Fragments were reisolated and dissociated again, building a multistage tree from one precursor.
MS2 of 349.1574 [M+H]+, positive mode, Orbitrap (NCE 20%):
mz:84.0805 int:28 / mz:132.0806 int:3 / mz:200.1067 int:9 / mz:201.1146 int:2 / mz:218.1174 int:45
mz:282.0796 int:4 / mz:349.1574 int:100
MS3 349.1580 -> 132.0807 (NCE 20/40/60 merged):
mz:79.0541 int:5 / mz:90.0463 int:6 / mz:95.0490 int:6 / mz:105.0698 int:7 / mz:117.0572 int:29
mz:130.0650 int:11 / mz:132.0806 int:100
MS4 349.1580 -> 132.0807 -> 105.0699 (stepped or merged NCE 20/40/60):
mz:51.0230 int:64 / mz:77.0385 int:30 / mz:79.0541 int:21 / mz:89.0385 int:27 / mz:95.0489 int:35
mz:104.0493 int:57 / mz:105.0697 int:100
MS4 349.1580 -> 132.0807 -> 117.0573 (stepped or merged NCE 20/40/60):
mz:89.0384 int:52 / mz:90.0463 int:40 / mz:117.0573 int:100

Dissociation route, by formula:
C18H25N2O3S+ -(C9H15NO3S)-> C9H10N+ -(CHN)-> C8H9+
C18H25N2O3S+ -(C9H15NO3S)-> C9H10N+ -(CH3)-> C8H7N+
1. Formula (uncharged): C18H24N2O3S
2. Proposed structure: Cc1cc2c(cc1S(=O)(=O)N1CCCCC1)N(C(=O)C1CC1)CC2
3. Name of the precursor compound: 1-CYCLOPROPANECARBONYL-5-METHYL-6-(PIPERIDINE-1-SULFONYL)-2,3-DIHYDRO-1H-INDOLE
